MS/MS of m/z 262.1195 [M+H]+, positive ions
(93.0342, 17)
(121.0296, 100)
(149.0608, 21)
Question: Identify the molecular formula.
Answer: C13H15N3O3
Question: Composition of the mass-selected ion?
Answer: C13H16N3O3+
Question: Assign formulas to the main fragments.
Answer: 149.0608 C9H9O2+, 121.0296 C7H5O2+, 93.0342 C6H5O+
Question: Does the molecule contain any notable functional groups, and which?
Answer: amide, benzene ring
Question: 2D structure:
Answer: C(C)Oc1ccc(C(=O)Nc2nonc2CC)cc1
Question: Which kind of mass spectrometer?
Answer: Bruker timsTOF Pro 2
Question: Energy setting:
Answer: 40 eV
Question: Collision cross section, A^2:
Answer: 159.6
